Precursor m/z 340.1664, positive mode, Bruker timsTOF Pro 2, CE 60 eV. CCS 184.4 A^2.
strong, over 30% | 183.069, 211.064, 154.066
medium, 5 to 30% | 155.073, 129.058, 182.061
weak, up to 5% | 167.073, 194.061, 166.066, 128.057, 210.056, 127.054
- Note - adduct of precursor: [M+H]+
- Formula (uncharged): C19H21N3O3
- Fragmentation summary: 211.064 C13H9NO2+; 183.069 C12H9NO+; 155.073 C11H9N+; 154.066 C11H8N+; 129.058 C9H7N+
- SMILES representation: COc1ccccc1Nc1ccccc1C(=O)NC1CCC(=O)NC1
